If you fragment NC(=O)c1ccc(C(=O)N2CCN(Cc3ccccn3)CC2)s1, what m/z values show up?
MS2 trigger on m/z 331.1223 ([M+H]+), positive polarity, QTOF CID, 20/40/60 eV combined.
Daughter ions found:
<110.9906, 377> "C5H3OS+";<135.0924, 51> "C8H11N2+";<153.9967, 572> "C6H4NO2S+";<197.0390, 107>;<223.0545, 57> "C10H11N2O2S+";<288.0806, 48> "C14H14N3O2S+";<313.1118, 45> "C16H17N4OS+";<331.1226, 1000> "C16H19N4O2S+"
CCS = 180.2
